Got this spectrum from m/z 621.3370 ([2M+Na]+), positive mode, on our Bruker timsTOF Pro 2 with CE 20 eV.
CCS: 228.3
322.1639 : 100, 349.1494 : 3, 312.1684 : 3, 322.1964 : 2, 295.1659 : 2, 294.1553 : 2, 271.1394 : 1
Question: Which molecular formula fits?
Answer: C16H21N5O
Question: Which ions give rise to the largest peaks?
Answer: 322.1639 C16H21N5NaO+
Question: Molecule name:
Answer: N-{spiro[4.5]decan-6-yl}-[1,2,3,4]tetrazolo[1,5-a]pyridine-6-carboxamide
Question: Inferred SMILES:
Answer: O=C(NC1CCCCC12CCCC2)c1ccc2nnnn2c1
